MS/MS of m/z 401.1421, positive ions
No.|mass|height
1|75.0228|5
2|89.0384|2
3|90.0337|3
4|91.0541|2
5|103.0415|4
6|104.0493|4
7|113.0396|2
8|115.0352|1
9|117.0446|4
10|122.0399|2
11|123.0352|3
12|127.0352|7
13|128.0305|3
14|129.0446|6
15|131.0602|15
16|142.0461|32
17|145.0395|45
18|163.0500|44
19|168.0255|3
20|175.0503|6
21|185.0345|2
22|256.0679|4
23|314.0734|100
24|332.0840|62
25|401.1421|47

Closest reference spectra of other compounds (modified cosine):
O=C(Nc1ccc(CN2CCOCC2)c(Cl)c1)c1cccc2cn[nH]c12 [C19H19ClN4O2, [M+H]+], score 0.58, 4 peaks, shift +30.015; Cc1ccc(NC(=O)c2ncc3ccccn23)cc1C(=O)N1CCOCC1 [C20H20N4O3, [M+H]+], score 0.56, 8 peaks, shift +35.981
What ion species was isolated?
[M+H]+
Formulas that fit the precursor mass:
C20H18F2N4O3 (+0.3 ppm), C20H26F2O2S2 (+1.5 ppm), C13H24F4O9 (-2.1 ppm), C11H25Cl2F3N6O2 (-5.0 ppm); 80 CHNOPSFCl formulas within 5 ppm
Which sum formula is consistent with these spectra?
C20H18F2N4O3
Calculated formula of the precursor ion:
C20H19F2N4O3+
Annotated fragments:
314.0734 C16H10F2N3O2+; 145.0395 C8H5N2O+; 142.0461 C7H6F2N+
Any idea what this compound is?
N-(2,4-DIFLUOROPHENYL)-2-[3-(MORPHOLINE-4-CARBONYL)-1H-INDAZOL-1-YL]ACETAMIDE
Any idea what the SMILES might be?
C(=O)(Cn1nc(C(=O)N2CCOCC2)c2ccccc21)Nc1ccc(F)cc1F
Instrument:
Orbitrap ID-X, MSn scans merged into one pseudo-MS2
Energy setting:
merged NCE 20/30/40/60
